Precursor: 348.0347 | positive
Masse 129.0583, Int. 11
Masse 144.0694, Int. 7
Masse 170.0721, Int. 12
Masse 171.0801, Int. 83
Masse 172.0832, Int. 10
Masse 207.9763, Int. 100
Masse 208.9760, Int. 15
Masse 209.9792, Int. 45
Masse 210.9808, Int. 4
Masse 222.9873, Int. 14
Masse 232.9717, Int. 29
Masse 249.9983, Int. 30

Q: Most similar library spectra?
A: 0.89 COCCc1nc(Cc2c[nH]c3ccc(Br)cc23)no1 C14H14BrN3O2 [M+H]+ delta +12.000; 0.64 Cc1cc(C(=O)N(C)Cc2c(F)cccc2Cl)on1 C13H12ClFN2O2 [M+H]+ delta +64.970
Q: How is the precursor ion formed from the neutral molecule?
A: [M+H]+
Q: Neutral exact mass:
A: 347.0269
Q: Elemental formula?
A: C15H14BrN3O2
Q: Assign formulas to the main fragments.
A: 249.9983 C10H9BrN3+; 207.9763 C9H7BrN+; 170.0721 C10H8N3+; 129.0583 C9H7N+
Q: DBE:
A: 10
Q: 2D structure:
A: c1cc(Br)cc2c(Cc3noc(C4CCOC4)n3)c[nH]c12
Q: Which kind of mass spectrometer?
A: Bruker timsTOF Pro 2
Q: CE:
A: 40 eV
Q: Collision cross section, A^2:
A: 165.4
